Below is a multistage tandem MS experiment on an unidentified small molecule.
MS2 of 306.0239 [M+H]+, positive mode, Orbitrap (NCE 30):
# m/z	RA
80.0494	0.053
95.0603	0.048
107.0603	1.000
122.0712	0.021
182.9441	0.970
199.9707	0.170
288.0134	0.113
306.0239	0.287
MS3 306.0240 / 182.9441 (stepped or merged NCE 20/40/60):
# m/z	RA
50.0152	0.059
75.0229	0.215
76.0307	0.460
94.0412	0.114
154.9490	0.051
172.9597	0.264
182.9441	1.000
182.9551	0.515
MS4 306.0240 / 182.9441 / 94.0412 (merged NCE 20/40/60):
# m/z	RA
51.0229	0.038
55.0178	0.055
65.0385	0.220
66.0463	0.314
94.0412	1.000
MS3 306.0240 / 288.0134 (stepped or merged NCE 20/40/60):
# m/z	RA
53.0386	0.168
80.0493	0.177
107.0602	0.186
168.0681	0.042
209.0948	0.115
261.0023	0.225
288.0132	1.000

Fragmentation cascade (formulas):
C13H13BrN3O+, minus C6H9N3 gives C7H4BrO+
C13H13BrN3O+, minus H2O gives C13H11BrN3+
{"formula": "C13H12BrN3O", "smiles": "O=C(c1ccc(Br)cc1)N1CCc2nc[nH]c2C1"}
